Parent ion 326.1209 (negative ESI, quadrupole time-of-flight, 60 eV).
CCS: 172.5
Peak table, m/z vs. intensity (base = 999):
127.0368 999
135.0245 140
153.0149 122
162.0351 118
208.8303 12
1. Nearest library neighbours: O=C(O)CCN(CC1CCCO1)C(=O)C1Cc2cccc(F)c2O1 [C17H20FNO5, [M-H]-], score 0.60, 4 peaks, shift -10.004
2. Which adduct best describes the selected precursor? [M+HCOO]-
3. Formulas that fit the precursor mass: C15H17F2NO2 (-0.1 ppm), C10H18ClF2N5 (+2.9 ppm), C10H15N7O3 (-3.3 ppm), C8H14F3N7O (+5.4 ppm); 20 CHNOPSFCl formulas within 10 ppm
4. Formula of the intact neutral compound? C15H17F2NO2
5. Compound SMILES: O=C(Cc1cccc(F)c1F)NC1CC12CCOCC2
